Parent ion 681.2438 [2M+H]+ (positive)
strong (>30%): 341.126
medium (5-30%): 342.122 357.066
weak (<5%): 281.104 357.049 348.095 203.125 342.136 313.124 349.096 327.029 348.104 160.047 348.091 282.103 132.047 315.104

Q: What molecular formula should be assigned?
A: C17H16N4O4
Q: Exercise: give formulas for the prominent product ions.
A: 281.104 C15H13N4O2+
Q: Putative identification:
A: methyl 2-[4-(1-methyl-1H-1,2,3-benzotriazole-5-amido)phenoxy]acetate
Q: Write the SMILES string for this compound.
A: COC(=O)COc1ccc(NC(=O)c2ccc3c(c2)nnn3C)cc1
Q: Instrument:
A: Bruker timsTOF Pro 2
Q: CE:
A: 40 eV
Q: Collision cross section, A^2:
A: 247.2
